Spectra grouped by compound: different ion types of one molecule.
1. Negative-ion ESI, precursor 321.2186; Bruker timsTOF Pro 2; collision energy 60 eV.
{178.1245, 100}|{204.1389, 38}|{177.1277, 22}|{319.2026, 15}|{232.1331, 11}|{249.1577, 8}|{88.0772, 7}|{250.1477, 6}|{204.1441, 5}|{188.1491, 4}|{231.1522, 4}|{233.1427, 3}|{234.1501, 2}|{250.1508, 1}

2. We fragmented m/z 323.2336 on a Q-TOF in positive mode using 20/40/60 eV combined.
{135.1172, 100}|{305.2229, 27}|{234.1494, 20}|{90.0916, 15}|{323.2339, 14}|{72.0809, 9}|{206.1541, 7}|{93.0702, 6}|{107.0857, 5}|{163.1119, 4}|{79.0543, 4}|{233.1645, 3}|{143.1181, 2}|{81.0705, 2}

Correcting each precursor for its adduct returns 322.2259 from 321.2186 as [M-H]-; 322.2263 from 323.2336 as [M+H]+.
Which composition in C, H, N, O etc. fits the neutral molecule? C18H30N2O3
Major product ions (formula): from the [M-H]- precursor, 232.1331 C14H18NO2-, 204.1389 C13H18NO-, 178.1245 C11H16NO-, 177.1277 C12H17O-, 88.0772 C4H10NO-
Canonical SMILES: CC(NC(=O)C12CC3CC(CC(C3)C1)C2)C(=O)NC(C)(C)CO
Can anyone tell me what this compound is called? 2-[(adamantan-1-yl)formamido]-N-(1-hydroxy-2-methylpropan-2-yl)propanamide
